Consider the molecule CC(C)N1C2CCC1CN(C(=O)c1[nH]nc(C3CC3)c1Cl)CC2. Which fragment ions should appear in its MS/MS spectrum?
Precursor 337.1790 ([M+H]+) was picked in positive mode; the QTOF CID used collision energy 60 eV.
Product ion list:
major	77.039 [C6H5+], 110.097 [C7H12N+], 169.017 [C7H6ClN2O+]
moderate	81.070 [C6H9+], 82.066 [C5H8N+], 84.081 [C5H10N+], 87.000, 91.054 [C7H7+], 105.034, 108.081 [C7H10N+], 155.037
Collision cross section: 179.2
